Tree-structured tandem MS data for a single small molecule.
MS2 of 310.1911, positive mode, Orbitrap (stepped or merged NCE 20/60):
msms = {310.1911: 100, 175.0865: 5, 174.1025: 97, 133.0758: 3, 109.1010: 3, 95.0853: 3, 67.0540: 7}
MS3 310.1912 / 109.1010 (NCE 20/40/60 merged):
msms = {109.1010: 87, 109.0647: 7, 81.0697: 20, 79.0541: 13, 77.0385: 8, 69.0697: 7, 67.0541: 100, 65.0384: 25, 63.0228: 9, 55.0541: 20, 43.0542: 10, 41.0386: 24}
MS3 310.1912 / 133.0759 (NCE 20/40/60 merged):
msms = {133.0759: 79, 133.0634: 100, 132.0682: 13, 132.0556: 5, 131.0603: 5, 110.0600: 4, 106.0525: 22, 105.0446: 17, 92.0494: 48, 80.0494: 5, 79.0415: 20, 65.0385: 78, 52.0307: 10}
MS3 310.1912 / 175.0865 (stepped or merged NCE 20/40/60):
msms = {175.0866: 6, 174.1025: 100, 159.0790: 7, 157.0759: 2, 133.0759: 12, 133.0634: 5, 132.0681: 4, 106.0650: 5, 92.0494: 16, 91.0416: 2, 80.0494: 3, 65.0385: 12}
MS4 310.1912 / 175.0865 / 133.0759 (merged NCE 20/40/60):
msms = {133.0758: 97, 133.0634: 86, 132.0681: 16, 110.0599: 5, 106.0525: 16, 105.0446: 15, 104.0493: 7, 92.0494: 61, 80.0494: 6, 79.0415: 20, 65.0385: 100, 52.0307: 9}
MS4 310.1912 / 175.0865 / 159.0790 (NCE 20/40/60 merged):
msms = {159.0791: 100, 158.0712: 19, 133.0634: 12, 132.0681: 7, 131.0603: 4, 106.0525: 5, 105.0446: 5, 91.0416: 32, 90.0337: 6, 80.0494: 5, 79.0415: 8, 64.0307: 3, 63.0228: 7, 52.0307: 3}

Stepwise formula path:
C19H24N3O+, minus C11H11N3O gives C8H13+
Which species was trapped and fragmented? [M+H]+. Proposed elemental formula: C19H23N3O. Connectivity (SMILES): c12cc(NC(=O)CC3CC4CCC3C4)ccc1nc(C)c(C)n2.
